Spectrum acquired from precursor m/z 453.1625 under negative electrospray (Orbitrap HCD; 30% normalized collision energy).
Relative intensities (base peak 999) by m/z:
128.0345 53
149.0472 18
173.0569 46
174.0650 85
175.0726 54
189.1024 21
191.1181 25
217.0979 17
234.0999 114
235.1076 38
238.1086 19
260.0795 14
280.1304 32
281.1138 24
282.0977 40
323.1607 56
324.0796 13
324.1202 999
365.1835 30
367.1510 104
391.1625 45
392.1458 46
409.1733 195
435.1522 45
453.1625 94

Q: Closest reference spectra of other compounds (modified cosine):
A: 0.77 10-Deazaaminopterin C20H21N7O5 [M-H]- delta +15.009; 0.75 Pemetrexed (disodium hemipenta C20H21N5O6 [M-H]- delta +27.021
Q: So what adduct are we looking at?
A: [M-H]-
Q: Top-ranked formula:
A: C20H22N8O5
Q: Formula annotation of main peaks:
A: 435.1522 C20H19N8O4-; 409.1733 C19H21N8O3-; 392.1458 C19H18N7O3-; 391.1625 C19H19N8O2-; 128.0345 C5H6NO3-
Q: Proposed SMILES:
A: CN(Cc1cnc2nc(N)nc(N)c2n1)c1ccc(C(=O)NC(CCC(=O)O)C(=O)O)cc1
Q: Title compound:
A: methotrexate
